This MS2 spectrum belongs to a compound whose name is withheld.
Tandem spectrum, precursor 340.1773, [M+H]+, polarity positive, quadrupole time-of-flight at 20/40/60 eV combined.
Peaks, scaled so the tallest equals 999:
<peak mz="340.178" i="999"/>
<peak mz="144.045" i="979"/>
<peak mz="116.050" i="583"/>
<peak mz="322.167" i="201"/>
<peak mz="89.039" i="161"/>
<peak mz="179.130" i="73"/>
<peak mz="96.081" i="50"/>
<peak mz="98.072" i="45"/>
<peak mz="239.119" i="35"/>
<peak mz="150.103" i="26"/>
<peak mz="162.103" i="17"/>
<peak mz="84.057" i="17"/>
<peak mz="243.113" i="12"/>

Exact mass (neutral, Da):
339.1695
Calculated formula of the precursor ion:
C18H22N5O2+
Can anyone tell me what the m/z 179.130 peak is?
C9H15N4+
Which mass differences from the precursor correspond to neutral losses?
H2O (water) to 322.167
What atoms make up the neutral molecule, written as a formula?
C18H21N5O2
rdbe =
11
List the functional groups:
amide, alcohol, nitrile, benzene ring, piperidine
Suggested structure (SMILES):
Cc1cc(C#N)ccc1C(=O)N1CCCC(O)(Cc2nncn2C)C1
What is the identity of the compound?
4-{3-hydroxy-3-[(4-methyl-4H-1,2,4-triazol-3-yl)methyl]piperidine-1-carbonyl}-3-methylbenzonitrile
